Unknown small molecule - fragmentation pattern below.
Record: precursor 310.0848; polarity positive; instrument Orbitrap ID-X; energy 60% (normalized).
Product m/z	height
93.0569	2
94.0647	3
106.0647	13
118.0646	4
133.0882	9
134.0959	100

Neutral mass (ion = [M+H]+): 310.0848 - 1.0073 = 309.0775 Da.
At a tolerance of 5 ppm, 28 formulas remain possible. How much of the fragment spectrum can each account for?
C16H11F4NO -0.5 ppm, 100%
C10H13F2N3O6 +0.9 ppm, 100%
C16H12ClN5 -1.9 ppm, 100%
C13H15N3O4S -2.6 ppm, 100%
C21H11NO2 -4.7 ppm, 100%
The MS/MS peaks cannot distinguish C13H15N3O4S from C16H12ClN5. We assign C13H15N3O4S (-2.6 ppm error, RDBE 8).
Product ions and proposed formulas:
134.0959 C9H12N+, loss of C4H4N2O4S
133.0882 C9H11N+, loss of C4H5N2O4S
118.0646 C8H8N+, loss of C5H8N2O4S
94.0647 C6H8N+, loss of C7H8N2O4S
The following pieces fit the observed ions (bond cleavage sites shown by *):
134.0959 *Nc1ccc(C(*)(C)C)cc1
133.0882 *Nc1ccc(C(*)(C)C)cc1
94.0647 *Nc1ccc(*)cc1
Structure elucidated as CC(C)(C(=O)O)c1ccc(NS(=O)(=O)c2cnc[nH]2)cc1; its formula is C13H15N3O4S.
